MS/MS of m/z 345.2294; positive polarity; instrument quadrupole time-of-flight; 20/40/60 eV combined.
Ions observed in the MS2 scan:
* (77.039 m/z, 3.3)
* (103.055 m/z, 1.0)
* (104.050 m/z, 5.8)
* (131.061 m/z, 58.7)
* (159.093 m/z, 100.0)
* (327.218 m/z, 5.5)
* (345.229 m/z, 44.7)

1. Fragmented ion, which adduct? [M+H]+
2. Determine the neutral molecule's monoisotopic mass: 344.2212
3. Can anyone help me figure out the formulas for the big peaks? 327.218 C19H27N4O+; 159.093 C10H11N2+; 131.061 C8H7N2+; 77.039 C6H5+
4. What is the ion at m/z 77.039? C6H5+
5. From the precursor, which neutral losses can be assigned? H2O (water) to 327.218
6. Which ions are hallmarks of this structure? 77.039 = phenyl
7. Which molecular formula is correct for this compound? C19H28N4O2
8. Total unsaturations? 8
9. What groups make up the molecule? amide; alcohol; tertiary amine; benzene ring; piperidine; pyrazole
10. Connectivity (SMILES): CN(C)C(=O)CC1(O)CCCN(Cc2nn(CC)c3ccccc23)C1
